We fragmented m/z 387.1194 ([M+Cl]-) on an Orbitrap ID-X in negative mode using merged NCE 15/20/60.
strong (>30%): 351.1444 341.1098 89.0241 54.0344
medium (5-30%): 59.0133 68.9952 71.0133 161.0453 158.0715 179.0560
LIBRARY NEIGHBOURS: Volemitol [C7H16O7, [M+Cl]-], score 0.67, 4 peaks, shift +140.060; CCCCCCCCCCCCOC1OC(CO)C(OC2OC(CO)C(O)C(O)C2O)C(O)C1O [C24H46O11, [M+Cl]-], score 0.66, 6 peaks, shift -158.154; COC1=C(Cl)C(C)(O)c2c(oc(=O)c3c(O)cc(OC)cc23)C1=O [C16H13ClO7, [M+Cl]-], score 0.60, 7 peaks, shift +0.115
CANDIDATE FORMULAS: C22H24O2S (+0.8 ppm), C14H20N6O5 (+1.4 ppm), C19H25FO3S (-2.4 ppm), C17H19F3N4O (-3.1 ppm), C17H24F4OS (+4.5 ppm); 30 CHNOPSFCl formulas within 5 ppm
FORMULA: C17H19F3N4O
FRAGMENTS: 161.0453 C7H6F3N-, 158.0715 C9H8N3-, 68.9952 CF3-
SMILES: c1(-c2cc(C(=O)NC3(C(F)(F)F)CCCCC3)n(C)n2)cccnc1
